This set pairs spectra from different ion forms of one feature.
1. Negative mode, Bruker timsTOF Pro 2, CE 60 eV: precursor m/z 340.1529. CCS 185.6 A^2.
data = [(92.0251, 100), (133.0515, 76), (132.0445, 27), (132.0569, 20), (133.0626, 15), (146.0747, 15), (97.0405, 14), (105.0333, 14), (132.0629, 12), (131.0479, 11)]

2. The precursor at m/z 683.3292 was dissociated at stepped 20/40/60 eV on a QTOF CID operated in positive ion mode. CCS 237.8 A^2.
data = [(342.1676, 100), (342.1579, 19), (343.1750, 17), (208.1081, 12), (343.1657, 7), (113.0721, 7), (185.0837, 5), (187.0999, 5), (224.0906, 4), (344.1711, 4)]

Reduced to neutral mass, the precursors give 341.1602 from 340.1529 as [M-H]-; 341.1610 from 683.3292 as [2M+H]+.
1. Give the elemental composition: C16H19N7O2
2. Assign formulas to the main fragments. from the [2M+H]+ precursor, 342.1676 C16H20N7O2+; 208.1081 C10H14N3O2+; 185.0837 C10H9N4+; 113.0721 C5H9N2O+
3. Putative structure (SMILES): Cn1c(N2CCC(Nc3nccn4nccc34)C2)cc(=O)n(C)c1=O
